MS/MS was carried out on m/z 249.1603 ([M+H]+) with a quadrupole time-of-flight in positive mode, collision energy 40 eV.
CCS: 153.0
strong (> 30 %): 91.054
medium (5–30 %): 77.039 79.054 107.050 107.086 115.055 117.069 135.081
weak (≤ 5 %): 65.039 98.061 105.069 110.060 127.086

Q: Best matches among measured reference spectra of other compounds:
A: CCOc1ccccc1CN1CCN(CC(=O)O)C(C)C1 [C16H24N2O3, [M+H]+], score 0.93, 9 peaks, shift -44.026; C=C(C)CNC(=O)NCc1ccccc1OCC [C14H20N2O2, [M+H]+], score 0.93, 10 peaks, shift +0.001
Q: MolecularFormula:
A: C14H20N2O2
Q: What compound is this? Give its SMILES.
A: CCOc1ccccc1CNC1CCC(=O)NC1
Q: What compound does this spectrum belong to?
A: 5-{[(2-ethoxyphenyl)methyl]amino}piperidin-2-one
